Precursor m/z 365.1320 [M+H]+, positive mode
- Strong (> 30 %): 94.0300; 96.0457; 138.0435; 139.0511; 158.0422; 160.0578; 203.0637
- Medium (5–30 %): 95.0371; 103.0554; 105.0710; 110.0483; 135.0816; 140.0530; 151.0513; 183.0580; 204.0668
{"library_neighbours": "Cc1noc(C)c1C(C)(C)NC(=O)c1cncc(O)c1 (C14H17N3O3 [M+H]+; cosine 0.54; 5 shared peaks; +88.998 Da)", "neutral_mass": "364.1235", "formula": "C18H18F2N2O4", "smiles": "COc1ccc2c(c1)C(NC(=O)c1cncc(OCC(F)F)c1)CCO2", "instrument": "Bruker timsTOF Pro 2", "collision_energy": "60 eV", "ccs": "191.8"}
